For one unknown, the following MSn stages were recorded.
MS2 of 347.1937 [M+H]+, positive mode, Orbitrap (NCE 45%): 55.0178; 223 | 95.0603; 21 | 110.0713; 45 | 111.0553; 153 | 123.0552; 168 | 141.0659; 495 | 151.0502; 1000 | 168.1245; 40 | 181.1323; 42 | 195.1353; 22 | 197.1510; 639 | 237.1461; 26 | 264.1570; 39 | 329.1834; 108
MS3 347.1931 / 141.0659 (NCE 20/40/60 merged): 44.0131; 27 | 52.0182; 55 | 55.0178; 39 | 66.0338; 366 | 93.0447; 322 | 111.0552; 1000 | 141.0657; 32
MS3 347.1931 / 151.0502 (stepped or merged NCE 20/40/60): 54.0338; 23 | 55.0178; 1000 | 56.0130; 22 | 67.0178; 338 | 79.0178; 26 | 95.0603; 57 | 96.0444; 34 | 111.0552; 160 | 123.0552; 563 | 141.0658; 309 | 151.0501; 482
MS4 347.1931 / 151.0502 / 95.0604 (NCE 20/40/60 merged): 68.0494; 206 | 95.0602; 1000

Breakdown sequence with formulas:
C15H23N8O2+, minus C8H16N6 gives C7H7N2O2+, minus C2O2 gives C5H7N2+
formula	C15H22N8O2
smiles	Cc1cc(=O)n(CC(=O)NCc2nc(N(C)C)nc(N(C)C)n2)cn1
